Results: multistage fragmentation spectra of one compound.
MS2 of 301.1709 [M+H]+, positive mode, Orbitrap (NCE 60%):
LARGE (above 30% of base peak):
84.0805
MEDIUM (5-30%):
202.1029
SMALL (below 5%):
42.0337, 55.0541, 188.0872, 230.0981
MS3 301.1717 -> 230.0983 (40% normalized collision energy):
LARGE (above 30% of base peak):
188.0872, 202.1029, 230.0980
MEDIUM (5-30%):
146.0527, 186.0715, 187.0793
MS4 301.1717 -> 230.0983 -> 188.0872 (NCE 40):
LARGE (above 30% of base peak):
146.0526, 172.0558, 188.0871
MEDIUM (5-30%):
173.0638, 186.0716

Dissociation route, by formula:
C18H22FN2O+ -(C4H9N)-> C14H13FNO+ -(C2H2O)-> C12H11FN+
Suggest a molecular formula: C18H21FN2O
Which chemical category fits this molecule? Pyrroles / Substituted pyrroles
Structural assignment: C1CCN(CC(=O)c2cc(C)n(-c3ccc(F)cc3)c2C)C1
